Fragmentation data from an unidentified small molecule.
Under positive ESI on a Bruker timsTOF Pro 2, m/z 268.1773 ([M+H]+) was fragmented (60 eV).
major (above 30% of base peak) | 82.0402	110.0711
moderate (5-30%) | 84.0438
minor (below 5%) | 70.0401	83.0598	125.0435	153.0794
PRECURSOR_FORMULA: C12H22N5O2+
Write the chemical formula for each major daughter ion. 110.0711 C5H8N3+, 84.0438 C4H6NO+, 82.0402 C3H4N3+, 70.0401 C2H4N3+
How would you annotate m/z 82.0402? C3H4N3+
Q: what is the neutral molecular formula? C12H21N5O2
Connectivity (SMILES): CCn1cnnc1CNC(=O)N1CC(C)OCC1C
